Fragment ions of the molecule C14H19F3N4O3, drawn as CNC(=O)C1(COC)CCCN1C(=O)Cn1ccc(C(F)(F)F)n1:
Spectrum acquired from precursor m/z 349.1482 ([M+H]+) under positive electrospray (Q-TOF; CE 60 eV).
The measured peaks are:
# tall, above 30% of base peak
82.0658 [C5H8N+], 114.0919 [C6H12NO+], 149.0328 [C5H4F3N2+]
# medium, 5-30%
67.0428 [C4H5N+], 70.0663 [C4H8N+], 79.0298, 80.0505, 84.0817 [C5H10N+], 85.0657 [C5H9O+], 86.0608 [C4H8NO+], 94.0655 [C6H8N+], 96.0814 [C6H10N+], 98.0607 [C5H8NO+], 99.0357 [C4H4FN2+], 101.0203, 110.0607, 126.0921 [C7H12NO+], 129.0266
CCS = 167.5
